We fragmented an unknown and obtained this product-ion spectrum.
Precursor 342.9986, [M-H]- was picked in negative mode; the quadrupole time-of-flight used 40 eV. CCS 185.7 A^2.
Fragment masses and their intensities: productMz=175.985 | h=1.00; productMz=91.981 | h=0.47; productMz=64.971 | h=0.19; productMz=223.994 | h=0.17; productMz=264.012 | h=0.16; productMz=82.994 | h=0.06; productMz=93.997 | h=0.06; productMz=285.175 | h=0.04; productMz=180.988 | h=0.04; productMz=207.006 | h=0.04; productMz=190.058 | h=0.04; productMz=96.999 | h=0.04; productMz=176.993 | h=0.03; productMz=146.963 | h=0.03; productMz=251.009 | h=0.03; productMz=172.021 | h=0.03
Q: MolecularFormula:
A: C13H13ClN2O3S2
Q: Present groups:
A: amide; sulfonamide; benzene ring; thiophene; aryl chloride
Q: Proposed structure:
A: CNS(=O)(=O)c1csc(C(=O)NCc2cccc(Cl)c2)c1
